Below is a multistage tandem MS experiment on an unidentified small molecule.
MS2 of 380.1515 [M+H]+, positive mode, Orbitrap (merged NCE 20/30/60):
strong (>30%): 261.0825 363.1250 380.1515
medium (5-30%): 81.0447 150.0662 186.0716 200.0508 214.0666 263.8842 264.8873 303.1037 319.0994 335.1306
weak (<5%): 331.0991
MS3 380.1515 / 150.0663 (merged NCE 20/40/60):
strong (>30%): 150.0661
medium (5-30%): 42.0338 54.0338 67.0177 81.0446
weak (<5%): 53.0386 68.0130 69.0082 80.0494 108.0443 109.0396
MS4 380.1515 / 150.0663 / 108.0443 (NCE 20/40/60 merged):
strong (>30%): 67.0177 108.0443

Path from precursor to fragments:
C20H19FN5O2+, minus C13H11FN2O gives C7H8N3O+, minus CH2N2 gives C6H6NO+
formula: C20H18FN5O2
smiles: C1(c2ccc(F)cc2-c2cccc(OC)n2)Cc2nc(N)nc(C)c2C(=O)N1
name: NVP-HSP990
